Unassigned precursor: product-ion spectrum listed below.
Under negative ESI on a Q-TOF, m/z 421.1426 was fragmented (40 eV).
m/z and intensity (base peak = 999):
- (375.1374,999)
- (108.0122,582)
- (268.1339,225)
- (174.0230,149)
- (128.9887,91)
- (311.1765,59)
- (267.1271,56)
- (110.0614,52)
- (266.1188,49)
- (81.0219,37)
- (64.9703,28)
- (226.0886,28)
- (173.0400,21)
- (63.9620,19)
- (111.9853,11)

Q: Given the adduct [M+HCOO]-, what is the neutral mass? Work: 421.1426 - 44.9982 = 376.1444 Da.
Of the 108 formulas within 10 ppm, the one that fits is C19H24N2O4S (-3.4 ppm, RDBE 9).
MS2 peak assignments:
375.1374 C19H23N2O4S-, loss of formic acid from the adduct (CH2O2)
268.1339 C17H18NO2-, loss of C3H7NO4S
174.0230 C6H8NO3S-, loss of C14H17NO3
128.9887 C4H3NO2S-, loss of C16H22NO4
108.0122 C2H6NO2S-, loss of C18H19NO4
Structural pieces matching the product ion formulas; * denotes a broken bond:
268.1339 *c1cc(C(=O)NC2(c3cccc(C)c3)CCCC2)co1
174.0230 *c1coc(S(=O)(=O)N(C)C)c1
108.0122 *S(=O)(=O)N(C)C
The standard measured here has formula C19H24N2O4S and structure C1CCC(NC(=O)c2coc(S(=O)(=O)N(C)C)c2)(c2cccc(C)c2)C1.
